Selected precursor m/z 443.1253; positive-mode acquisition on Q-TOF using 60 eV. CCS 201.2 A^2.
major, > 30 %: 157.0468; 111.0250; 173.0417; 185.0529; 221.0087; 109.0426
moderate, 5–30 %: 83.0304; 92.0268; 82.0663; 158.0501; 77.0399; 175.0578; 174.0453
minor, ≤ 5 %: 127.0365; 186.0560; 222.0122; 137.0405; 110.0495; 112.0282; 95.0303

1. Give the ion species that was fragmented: [M+H]+
2. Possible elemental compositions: C20H21F3N2O4S (+1.4 ppm), C23H18ClF3N4 (+1.8 ppm), C14H23FN4O9S (+2.4 ppm), C14H19F4N6O4P (+8.8 ppm); 309 CHNOPSFCl formulas within 10 ppm
3. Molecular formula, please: C20H21F3N2O4S
4. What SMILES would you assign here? O=C(Nc1ccc(F)cc1)C1CCN(S(=O)(=O)c2ccc(OCC(F)F)cc2)CC1
